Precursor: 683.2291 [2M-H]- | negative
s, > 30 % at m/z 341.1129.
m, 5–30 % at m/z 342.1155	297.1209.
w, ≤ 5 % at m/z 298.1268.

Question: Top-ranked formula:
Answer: C16H17F3N2O3
Question: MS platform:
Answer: Bruker timsTOF Pro 2
Question: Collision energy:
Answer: 20 eV
Question: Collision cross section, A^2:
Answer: 247.9
